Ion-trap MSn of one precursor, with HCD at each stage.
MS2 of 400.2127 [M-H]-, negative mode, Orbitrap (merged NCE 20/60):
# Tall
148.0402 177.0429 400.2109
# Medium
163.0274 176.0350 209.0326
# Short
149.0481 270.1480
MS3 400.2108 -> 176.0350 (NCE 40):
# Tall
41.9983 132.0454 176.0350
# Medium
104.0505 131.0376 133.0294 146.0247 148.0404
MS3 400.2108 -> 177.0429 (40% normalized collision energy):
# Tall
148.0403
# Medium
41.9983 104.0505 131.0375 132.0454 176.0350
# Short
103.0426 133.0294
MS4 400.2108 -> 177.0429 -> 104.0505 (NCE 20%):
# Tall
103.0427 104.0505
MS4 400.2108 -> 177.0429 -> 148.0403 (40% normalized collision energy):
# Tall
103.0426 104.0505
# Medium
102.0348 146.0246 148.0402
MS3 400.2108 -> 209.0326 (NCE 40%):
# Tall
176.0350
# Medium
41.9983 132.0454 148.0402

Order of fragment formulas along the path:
C23H30NO5- -(C14H24O2)-> C9H6NO3-
C23H30NO5- -(C14H23O2)-> C9H7NO3- -(C2HO3)-> C7H6N-
C23H30NO5- -(C14H23O2)-> C9H7NO3- -(CHO)-> C8H6NO2-
- Suggest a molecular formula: C23H31NO5
- Give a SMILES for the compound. CC1CCC2C(C)(C)C(O)C(O)CC2(C)C12Cc1c(O)cc3c(c1O2)CNC3=O
- Identify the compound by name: Chartarlactam J
